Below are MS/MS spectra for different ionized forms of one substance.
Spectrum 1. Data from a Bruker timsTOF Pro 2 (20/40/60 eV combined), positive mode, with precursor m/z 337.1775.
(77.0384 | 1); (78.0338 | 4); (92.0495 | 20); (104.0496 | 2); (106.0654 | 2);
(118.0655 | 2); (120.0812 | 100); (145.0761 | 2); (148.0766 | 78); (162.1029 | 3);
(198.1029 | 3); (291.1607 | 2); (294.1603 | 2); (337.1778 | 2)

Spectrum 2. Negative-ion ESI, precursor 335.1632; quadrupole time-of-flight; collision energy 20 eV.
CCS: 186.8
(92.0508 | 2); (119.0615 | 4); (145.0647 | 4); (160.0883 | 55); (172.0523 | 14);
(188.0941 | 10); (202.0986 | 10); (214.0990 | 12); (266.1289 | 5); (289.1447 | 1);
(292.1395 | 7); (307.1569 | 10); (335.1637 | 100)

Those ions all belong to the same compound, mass 336.1702 from 337.1775 as [M+H]+, 336.1705 from 335.1632 as [M-H]-.
Neutral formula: C18H20N6O. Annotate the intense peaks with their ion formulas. from the [M+H]+ precursor, 148.0766 C9H10NO+; 120.0812 C8H10N+; 92.0495 C6H6N+; 78.0338 C5H4N+. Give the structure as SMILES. Cc1ccc(NC(=O)CCCc2ccccn2)cc1-n1nnnc1C.
